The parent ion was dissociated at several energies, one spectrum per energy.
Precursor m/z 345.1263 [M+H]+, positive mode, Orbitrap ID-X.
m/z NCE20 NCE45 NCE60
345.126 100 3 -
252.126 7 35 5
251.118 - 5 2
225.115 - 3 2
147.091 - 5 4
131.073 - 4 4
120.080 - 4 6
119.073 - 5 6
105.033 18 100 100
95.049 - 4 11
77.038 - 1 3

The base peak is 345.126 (C18H21N2O3S+) when the collision energy is low and 105.033 (C7H5O+) when it is high.
fragments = 252.126 C16H16N2O+, 105.033 C7H5O+
formula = C18H20N2O3S
smiles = CCS(=O)(=O)Nc1ccc2c(c1)CN(C(=O)c1ccccc1)CC2
